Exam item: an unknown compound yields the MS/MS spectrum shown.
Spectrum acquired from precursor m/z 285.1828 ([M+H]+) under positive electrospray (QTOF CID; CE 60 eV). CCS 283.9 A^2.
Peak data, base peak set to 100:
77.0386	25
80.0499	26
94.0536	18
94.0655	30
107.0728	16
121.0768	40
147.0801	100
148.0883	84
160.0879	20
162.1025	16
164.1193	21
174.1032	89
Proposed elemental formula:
C15H20N6
Q: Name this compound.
4-ethyl-6-methyl-2-[4-(pyridazin-4-yl)piperazin-1-yl]pyrimidine
Structure, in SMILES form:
c1cnncc1N1CCN(c2nc(C)cc(CC)n2)CC1
